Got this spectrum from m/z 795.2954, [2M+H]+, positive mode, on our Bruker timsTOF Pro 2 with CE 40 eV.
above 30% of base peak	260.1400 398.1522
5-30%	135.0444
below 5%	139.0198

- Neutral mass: 397.1438
- Elemental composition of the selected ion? C42H41F2N6O8+
- MolecularFormula: C21H20FN3O4
- Sum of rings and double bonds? 13
- Groups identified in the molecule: amide; phenol; methoxy; benzene ring; piperidine; aryl fluoride
- Connectivity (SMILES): c1cccc(OC)c1-c1nc(C2CCN(C(=O)c3ccc(O)cc3F)CC2)no1
